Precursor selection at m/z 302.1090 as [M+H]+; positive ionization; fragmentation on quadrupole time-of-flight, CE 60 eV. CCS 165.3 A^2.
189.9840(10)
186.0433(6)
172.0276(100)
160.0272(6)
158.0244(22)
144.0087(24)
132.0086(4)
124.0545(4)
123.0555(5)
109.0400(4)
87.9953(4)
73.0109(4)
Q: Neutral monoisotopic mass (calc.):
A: 301.1016
Q: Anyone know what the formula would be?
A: C13H20ClN3OS
Q: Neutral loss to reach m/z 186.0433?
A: C6H12S
Q: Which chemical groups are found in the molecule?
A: thioether; aryl chloride
Q: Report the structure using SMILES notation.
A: C1CN(c2cnn(C)c(=O)c2Cl)CC(CC)(CC)S1
